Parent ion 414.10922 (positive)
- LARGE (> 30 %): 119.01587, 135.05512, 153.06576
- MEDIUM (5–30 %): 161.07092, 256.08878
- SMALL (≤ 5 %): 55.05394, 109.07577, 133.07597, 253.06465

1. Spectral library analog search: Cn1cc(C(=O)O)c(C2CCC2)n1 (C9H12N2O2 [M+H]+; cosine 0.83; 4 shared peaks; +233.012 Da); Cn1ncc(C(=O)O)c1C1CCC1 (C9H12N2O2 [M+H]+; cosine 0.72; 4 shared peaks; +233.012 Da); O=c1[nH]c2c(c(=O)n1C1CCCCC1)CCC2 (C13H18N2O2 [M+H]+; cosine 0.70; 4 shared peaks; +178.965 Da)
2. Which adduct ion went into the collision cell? [M+H]+
3. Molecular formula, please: C18H18F3N3O3S
4. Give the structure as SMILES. O=C(Nc1ccccc1C(F)(F)F)c1c2c(nn1C1CCS(=O)(=O)C1)CCC2
5. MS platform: Orbitrap ID-X
6. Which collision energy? NCE 60
